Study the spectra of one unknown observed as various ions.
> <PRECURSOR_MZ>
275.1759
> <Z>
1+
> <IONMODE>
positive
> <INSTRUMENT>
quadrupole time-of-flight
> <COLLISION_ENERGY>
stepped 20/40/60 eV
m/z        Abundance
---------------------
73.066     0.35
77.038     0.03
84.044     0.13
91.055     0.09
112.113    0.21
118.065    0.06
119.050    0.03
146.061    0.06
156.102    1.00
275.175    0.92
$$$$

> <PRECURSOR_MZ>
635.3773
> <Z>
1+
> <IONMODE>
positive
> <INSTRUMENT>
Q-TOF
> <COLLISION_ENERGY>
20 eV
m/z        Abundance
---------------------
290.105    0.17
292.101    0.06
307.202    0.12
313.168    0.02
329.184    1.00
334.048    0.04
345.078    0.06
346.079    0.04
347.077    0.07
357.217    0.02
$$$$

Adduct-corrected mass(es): 306.1948 from 275.1759 as [M+H-CH3OH]+, 306.1940 from 635.3773 as [2M+Na]+.
{"formula": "C17H26N2O3", "fragments": "from the [M+H-CH3OH]+ precursor, 156.102 C8H14NO2+, 112.113 C7H14N+, 91.055 C7H7+, 84.044 C4H6NO+, 73.066 C4H9O+", "smiles": "COCc1ccccc1CNC(=O)N1CC(C)OC(C)(C)C1", "name": "N-{[2-(methoxymethyl)phenyl]methyl}-2,2,6-trimethylmorpholine-4-carboxamide"}
